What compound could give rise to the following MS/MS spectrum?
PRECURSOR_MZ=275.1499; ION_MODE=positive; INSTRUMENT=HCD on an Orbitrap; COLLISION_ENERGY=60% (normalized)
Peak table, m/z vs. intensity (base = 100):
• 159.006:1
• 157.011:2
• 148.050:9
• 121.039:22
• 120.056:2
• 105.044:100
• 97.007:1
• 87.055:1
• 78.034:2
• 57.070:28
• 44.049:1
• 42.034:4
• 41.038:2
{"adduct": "[M+H]+", "formula": "C14H18N4O2", "smiles": "CC(NC(=O)C(C)(C)C)c1nc(-c2ccncc2)no1"}
